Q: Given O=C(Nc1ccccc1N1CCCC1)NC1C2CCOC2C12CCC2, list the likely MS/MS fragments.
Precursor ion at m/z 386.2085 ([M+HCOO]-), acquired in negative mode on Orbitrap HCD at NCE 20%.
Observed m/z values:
44.9977 = 100 | 161.1077 = 9 | 340.2024 = 8
